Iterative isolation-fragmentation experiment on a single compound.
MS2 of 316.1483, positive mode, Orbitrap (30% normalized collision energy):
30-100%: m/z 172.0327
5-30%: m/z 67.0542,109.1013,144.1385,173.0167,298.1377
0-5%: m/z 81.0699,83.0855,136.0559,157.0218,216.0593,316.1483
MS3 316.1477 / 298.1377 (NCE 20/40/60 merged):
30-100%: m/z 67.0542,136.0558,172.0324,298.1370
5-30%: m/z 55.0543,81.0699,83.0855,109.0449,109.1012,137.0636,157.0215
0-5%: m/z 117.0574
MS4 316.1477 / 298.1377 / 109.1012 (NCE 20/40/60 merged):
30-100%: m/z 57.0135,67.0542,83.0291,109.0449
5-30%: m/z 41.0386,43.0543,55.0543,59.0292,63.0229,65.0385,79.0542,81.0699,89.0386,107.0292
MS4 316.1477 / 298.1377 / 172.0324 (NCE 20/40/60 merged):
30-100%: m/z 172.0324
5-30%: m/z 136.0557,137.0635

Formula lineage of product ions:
C16H24ClFNO2+, minus H2O gives C16H22ClFNO+, minus C8H9ClFNO gives C8H13+
C16H24ClFNO2+, minus H2O gives C16H22ClFNO+, minus C8H14O gives C8H8ClFN+
Anyone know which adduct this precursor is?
[M+H]+
Proposed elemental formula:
C16H23ClFNO2
Assigned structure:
OCC(NCC(O)c1ccc(F)cc1Cl)C1CCCCC1
